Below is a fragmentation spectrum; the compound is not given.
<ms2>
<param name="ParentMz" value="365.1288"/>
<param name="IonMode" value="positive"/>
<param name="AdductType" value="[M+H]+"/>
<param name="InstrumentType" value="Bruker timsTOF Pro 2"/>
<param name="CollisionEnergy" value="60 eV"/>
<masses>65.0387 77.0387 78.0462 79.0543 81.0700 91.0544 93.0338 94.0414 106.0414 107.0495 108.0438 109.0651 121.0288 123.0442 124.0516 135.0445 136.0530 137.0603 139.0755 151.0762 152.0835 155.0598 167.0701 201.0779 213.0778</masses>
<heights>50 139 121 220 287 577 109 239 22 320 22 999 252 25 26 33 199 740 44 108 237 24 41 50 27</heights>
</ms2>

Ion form [M+H]+; neutral M computed as 365.1288 - 1.0073 = 364.1215.
With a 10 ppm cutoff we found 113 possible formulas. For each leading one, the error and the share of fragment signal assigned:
C9H17F5N8S -0.5 ppm, 100%
C11H15F3N8O3 -1.1 ppm, 100%
C16H20N4O4S +2.7 ppm, 100%
Tie-break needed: C16H20N4O4S = C9H17F5N8S on fragment coverage. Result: C16H20N4O4S (+2.7 ppm, RDBE 9).
Proposed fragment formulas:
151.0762 C9H11O2+, loss of C7H10N4O2S
139.0755 C8H11O2+, loss of C8H10N4O2S
137.0603 C8H9O2+, loss of C8H12N4O2S
135.0445 C8H7O2+, loss of C8H14N4O2S
109.0651 C7H9O+, loss of C9H12N4O3S
107.0495 C7H7O+, loss of C9H14N4O3S
94.0414 C4H4N3+, loss of C12H17NO4S
91.0544 C7H7+, loss of C9H14N4O4S
77.0387 C6H5+, loss of C10H16N4O4S; phenyl
On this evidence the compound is N-[4-cyano-1-(propan-2-yl)-1H-pyrazol-3-yl]-4,5-dimethoxy-2-methylbenzene-1-sulfonamide (C16H20N4O4S), SMILES COc1cc(C)c(S(=O)(=O)Nc2nn(C(C)C)cc2C#N)cc1OC.
